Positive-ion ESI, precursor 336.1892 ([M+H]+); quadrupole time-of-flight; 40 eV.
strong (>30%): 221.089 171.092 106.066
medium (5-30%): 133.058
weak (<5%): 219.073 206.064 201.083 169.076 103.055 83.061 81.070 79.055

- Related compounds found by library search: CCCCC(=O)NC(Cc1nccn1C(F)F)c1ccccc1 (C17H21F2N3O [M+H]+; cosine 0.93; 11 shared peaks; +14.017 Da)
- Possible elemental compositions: C18H23F2N3O (+3.0 ppm), C12H26ClN7O2 (-5.2 ppm), C17H25N3O4 (-7.7 ppm); 26 CHNOPSFCl formulas within 10 ppm
- Which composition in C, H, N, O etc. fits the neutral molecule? C18H23F2N3O
- Which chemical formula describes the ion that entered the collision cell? C18H24F2N3O+
- Identify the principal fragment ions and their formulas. 221.089 C12H11F2N2+, 171.092 C11H11N2+, 169.076 C11H9N2+, 133.058 C5H7F2N2+, 106.066 C7H8N+, 81.070 C6H9+, 79.055 C6H7+
- Candidate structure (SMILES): CC(C)CCC(=O)NC(Cc1nccn1C(F)F)c1ccccc1
